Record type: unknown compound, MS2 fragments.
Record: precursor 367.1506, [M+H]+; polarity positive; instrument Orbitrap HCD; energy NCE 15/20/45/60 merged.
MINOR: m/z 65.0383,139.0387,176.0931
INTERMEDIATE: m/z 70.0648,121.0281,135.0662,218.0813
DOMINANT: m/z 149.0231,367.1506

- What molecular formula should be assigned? C18H18N6O3
- Substructure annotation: amide; aniline nitrogen; benzene ring; piperazine
- Assigned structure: c1cc2c(cc1C(=O)N1CCN(c3ccc4nnc(C)n4n3)CC1)OCO2
